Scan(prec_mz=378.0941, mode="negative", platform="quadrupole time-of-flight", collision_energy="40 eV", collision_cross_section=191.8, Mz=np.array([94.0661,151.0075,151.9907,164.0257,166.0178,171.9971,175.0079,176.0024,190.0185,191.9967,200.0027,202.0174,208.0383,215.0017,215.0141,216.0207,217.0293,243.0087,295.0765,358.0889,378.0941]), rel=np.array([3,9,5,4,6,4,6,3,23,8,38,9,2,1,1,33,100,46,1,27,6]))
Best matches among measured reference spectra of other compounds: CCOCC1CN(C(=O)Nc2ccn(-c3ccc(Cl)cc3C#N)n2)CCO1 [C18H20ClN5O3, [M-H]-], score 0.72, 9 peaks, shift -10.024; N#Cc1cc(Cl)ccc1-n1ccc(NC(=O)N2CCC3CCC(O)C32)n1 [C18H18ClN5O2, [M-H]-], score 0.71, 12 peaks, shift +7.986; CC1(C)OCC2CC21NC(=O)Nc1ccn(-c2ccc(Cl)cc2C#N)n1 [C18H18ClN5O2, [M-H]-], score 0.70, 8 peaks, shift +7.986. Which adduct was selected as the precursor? [M-H]-. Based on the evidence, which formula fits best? C17H16ClF2N5O. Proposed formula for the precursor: C17H15ClF2N5O-. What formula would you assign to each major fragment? 358.0889 C17H14ClFN5O-; 243.0087 C11H4ClN4O-; 202.0174 C10H5ClN3-; 200.0027 C10H3ClN3-; 164.0257 C10H2N3-. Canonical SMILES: c1cc(NC(=O)N2CCCC(F)(F)CC2)nn1-c1ccc(Cl)cc1C#N. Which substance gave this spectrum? N-[1-(4-chloro-2-cyanophenyl)-1H-pyrazol-3-yl]-4,4-difluoroazepane-1-carboxamide.
